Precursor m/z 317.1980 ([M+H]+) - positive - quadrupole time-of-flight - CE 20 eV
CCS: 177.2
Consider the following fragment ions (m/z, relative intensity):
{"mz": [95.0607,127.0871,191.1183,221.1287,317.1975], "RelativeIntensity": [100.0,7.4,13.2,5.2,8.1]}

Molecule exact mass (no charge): 316.1899. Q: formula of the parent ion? C17H25N4O2+. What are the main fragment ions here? 221.1287 C12H17N2O2+, 191.1183 C11H15N2O+, 127.0871 C6H11N2O+, 95.0607 C5H7N2+. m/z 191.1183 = C11H15N2O+. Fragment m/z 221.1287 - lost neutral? C5H8N2. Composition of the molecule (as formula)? C17H24N4O2. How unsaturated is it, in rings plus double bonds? 8. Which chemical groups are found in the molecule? amide; tertiary amine; furan; pyrazole. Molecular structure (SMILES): CCc1ccc(C(=O)N2CCCN(Cc3cnn(C)c3)CC2)o1.
